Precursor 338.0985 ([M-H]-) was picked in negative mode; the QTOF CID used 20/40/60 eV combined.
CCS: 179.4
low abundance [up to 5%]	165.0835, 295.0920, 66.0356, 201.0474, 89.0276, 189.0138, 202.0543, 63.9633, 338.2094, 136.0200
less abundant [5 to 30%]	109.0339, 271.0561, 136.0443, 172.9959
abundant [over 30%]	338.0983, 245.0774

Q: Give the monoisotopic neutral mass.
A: 339.1053
Q: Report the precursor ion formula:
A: C15H17FN3O3S-
Q: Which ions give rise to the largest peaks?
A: 271.0561 C11H12FN2O3S-; 245.0774 C10H14FN2O2S-; 172.9959 C6H4FNO2S-; 136.0443 C4H10NO2S-
Q: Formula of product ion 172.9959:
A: C6H4FNO2S-
Q: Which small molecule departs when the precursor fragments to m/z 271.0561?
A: C4H5N
Q: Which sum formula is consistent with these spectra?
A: C15H18FN3O3S
Q: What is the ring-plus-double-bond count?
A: 8
Q: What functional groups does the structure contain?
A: amide, sulfonamide, benzene ring, aryl fluoride
Q: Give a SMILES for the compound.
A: O=S(=O)(NC(C)(C)C)c1cc(NC(=O)c2ccc[nH]2)ccc1F
Q: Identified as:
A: N-[3-(tert-butylsulfamoyl)-4-fluorophenyl]-1H-pyrrole-2-carboxamide
